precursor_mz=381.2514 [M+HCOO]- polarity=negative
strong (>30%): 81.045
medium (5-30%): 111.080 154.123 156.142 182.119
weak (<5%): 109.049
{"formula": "C18H32N4O2", "precursor_ion": "C19H33N4O4-", "smiles": "Cc1nccn1CC(C)CNC(=O)NC(C)(CO)C1CCCCC1", "instrument": "Bruker timsTOF Pro 2", "collision_energy": "60 eV", "ccs": "196.4"}
